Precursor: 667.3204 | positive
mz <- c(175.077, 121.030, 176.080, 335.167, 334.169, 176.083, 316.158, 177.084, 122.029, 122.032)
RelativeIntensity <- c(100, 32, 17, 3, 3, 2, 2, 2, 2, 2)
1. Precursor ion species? [2M+H]+
2. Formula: C18H23NO5
3. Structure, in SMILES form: O=C(O)CN(C(=O)c1ccc(OCC2CC2)cc1)C1CCOCC1
4. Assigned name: 2-{1-[4-(cyclopropylmethoxy)phenyl]-N-(oxan-4-yl)formamido}acetic acid
5. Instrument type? Bruker timsTOF Pro 2
6. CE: 40 eV
7. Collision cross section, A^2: 264.0
